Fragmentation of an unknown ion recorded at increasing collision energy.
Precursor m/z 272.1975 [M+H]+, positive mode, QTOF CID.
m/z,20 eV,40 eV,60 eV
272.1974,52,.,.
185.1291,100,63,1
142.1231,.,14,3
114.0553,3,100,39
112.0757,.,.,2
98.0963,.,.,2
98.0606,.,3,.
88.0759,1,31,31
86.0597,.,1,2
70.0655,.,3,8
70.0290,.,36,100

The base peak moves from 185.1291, C9H17N2O2+, at the lowest energy to 70.0290, C3H4NO+, at the highest.
{"fragments": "185.1291 C9H17N2O2+; 142.1231 C8H16NO+; 114.0553 C5H8NO2+; 88.0759 C4H10NO+; 70.0290 C3H4NO+", "formula": "C13H25N3O3", "smiles": "CC(NC(=O)N1CCOCC1)C(C)N1CCOCC1"}
